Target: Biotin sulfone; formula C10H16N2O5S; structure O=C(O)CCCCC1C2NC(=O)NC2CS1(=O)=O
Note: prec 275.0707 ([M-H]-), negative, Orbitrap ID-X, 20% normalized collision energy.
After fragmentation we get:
41.9981 [7.7] "CNO-"
150.0917 [87.6] "C9H12NO-"
168.1023 [75.0] "C9H14NO2-"
171.0478 [9.3] "C8H11O2S-"
179.0376 [9.2] "C6H11O4S-"
188.0743 [11.3] "C8H14NO2S-"
194.0815 [24.4] "C10H12NO3-"
211.1081 [41.4] "C10H15N2O3-"
214.0537 [27.8] "C9H12NO3S-"
215.0378 [7.7] "C9H11O4S-"
232.0641 [77.2] "C9H14NO4S-"
275.0700 [100.0] "C10H15N2O5S-"
